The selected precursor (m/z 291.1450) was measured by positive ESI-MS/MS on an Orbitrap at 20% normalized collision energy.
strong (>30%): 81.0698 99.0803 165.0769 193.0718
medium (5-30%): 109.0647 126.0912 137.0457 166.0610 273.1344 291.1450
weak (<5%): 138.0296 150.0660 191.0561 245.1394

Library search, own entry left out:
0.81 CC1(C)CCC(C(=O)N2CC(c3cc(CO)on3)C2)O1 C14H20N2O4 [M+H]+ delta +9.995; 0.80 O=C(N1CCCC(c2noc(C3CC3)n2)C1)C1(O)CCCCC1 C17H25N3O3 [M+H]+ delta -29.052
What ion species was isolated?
[M+H]+
Monoisotopic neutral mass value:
290.1379
Based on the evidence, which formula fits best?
C14H18N4O3
Annotated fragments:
273.1344 C14H17N4O2+; 193.0718 C8H9N4O2+; 165.0769 C7H9N4O+; 137.0457 C5H5N4O+; 99.0803 C6H11O+; 81.0698 C6H9+
Which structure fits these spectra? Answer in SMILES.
CCOc1cnc(-c2noc(C3(O)CCCCC3)n2)cn1
